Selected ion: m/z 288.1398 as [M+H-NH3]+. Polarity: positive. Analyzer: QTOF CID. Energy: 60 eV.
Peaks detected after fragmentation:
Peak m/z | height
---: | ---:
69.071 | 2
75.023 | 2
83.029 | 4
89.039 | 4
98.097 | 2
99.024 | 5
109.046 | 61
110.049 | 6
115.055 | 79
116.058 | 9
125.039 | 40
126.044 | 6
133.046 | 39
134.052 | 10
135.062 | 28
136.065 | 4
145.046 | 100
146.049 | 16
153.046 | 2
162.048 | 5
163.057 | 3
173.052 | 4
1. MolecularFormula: C17H21FN2O2
2. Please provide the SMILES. NC(=O)CN(C(=O)C1CC1c1ccc(F)cc1)C1CCCC1
3. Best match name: 2-{N-cyclopentyl-1-[2-(4-fluorophenyl)cyclopropyl]formamido}acetamide
